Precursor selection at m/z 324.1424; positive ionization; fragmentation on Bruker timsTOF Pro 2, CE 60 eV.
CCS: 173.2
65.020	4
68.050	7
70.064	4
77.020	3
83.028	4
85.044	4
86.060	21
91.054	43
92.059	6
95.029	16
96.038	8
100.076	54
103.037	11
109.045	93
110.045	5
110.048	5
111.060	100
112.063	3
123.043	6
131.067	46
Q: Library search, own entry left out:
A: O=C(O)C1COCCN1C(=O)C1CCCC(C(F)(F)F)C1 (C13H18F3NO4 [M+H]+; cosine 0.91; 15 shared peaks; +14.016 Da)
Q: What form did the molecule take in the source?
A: [M+H]+
Q: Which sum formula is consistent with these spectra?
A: C14H20F3NO4
Q: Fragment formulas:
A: 131.067 C7H9F2+, 111.060 C7H8F+, 109.045 C7H6F+, 100.076 C5H10NO+, 91.054 C7H7+
Q: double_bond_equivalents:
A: 4
Q: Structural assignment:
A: COC1(C(=O)O)CCN(C(=O)C2CCCC(C(F)(F)F)C2)C1
